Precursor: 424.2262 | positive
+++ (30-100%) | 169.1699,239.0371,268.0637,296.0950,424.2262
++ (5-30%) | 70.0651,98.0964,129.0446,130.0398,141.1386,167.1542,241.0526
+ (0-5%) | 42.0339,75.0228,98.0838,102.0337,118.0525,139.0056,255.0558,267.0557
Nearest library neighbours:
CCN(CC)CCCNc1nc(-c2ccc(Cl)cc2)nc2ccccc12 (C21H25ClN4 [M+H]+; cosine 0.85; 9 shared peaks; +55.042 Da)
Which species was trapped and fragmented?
[M+H]+
Which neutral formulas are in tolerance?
C24H30ClN5 (-0.1 ppm), C16H31ClF5N5 (+0.3 ppm), C18H31F2N3O6 (+2.0 ppm), C29H29NO2 (-2.1 ppm), C24H32F3NS (-4.3 ppm); 47 CHNOPSFCl formulas within 5 ppm
Neutral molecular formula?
C24H30ClN5
Formula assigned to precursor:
C24H31ClN5+
Structure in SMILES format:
CCCN1CCN(CCCNc2nc(-c3ccc(Cl)cc3)nc3ccccc23)CC1
Name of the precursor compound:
2-(4-chlorophenyl)-N-[3-(4-propylpiperazin-1-yl)propyl]quinazolin-4-amine
MS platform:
Orbitrap ID-X, MSn scans merged into one pseudo-MS2
Energy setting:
NCE 20/40/45/60 merged
